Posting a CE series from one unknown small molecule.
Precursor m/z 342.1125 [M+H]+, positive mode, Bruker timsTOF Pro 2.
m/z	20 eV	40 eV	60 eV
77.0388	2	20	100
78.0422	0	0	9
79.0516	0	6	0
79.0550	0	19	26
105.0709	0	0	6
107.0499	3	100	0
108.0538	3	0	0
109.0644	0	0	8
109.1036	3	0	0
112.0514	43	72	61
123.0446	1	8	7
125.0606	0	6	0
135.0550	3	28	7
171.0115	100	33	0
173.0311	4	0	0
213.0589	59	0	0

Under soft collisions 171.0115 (C7H7O3S+) leads; under hard collisions 77.0388 (C6H5+) leads.
FRAGMENTS	213.0589 C10H13O3S+; 171.0115 C7H7O3S+; 112.0514 C4H6N3O+; 107.0499 C7H7O+; 79.0550 C6H7+; 77.0388 C6H5+
FORMULA	C14H19N3O5S
SMILES	CC(C)Oc1ccc(S(=O)(=O)NCCc2nc(=O)o[nH]2)cc1C
